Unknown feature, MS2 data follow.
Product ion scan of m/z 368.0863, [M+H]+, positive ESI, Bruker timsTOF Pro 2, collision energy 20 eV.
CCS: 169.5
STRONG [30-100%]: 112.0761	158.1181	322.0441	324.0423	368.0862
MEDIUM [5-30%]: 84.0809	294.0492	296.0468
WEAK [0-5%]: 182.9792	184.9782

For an [M+H]+ ion, the uncharged species has mass 368.0863 - 1.0073 = 367.0790 Da.
Elemental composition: C17H22BrNO3, +2.0 ppm, RDBE 7.
Reading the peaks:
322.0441 C15H17BrNO2+, loss of ethanol (C2H6O)
294.0492 C14H17BrNO+, loss of C3H6O2 (methyl acetate or propionic acid)
158.1181 C8H16NO2+, loss of C9H7BrO
112.0761 C6H10NO+, loss of C11H13BrO2
84.0809 C5H10N+, loss of C12H13BrO3; tetrahydropyridinium (piperidine type)
Pieces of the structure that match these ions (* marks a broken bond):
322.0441 *C(=O)C1CCCN(C(=O)CCc2cccc(Br)c2)C1
294.0492 *C1CCCN(C(=O)CCc2cccc(Br)c2)C1
158.1181 *N1CCCC(C(=O)OCC)C1
84.0809 *C1CCCN(*)C1
The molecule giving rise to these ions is CCOC(=O)C1CCCN(C(=O)CCc2cccc(Br)c2)C1 (C17H22BrNO3).
Stereo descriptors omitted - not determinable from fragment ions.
